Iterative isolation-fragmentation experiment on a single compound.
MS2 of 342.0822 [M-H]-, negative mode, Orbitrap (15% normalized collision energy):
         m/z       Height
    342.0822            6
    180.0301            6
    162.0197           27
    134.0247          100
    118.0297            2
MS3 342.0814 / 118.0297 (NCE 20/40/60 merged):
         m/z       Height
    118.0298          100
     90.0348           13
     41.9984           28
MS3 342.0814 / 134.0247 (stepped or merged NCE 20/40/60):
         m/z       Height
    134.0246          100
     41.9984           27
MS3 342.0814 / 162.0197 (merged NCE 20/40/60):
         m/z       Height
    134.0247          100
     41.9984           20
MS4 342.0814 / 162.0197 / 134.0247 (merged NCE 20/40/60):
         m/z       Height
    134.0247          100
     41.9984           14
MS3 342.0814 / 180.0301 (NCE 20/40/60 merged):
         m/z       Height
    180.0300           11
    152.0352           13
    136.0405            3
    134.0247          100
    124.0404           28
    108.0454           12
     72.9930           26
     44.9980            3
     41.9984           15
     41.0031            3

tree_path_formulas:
C14H16NO9-, minus C7H12O8 gives C7H4NO-
C14H16NO9-, minus C7H12O7 gives C7H4NO2-
C14H16NO9-, minus C6H12O6 gives C8H4NO3-, minus CO gives C7H4NO2-
C14H16NO9-, minus C6H10O5 gives C8H6NO4-
What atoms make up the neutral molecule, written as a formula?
C14H17NO9
What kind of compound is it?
Carbohydrates and carbohydrate conjugates
Translate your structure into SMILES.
O=C1C(OC2OC(CO)C(O)C(O)C2O)Oc2ccccc2N1O
Identified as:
DIBOA beta-D-glucoside
What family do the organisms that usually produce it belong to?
Acanthaceae
